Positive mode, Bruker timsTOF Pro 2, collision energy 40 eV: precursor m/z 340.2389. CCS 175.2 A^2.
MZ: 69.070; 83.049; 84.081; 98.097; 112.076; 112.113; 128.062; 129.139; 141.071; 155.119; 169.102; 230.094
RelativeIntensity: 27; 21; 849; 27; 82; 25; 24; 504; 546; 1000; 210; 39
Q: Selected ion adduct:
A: [M+H]+
Q: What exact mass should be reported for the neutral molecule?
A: 339.2311
Q: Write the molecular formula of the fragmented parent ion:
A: C21H30N3O+
Q: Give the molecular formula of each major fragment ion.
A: 169.102 C13H13+; 155.119 C8H15N2O+; 141.071 C11H9+; 129.139 C7H17N2+; 112.076 C6H10NO+; 84.081 C5H10N+
Q: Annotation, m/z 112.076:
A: C6H10NO+
Q: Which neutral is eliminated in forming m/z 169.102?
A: C8H17N3O
Q: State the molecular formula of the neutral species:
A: C21H29N3O
Q: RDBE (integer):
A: 9
Q: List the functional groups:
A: tertiary amine; urea; benzene ring; pyrrolidine
Q: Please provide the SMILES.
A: CC(Cc1ccc2ccccc2c1)NC(=O)N1CCC(CN(C)C)C1
Q: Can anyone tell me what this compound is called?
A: 3-[(dimethylamino)methyl]-N-[1-(naphthalen-2-yl)propan-2-yl]pyrrolidine-1-carboxamide
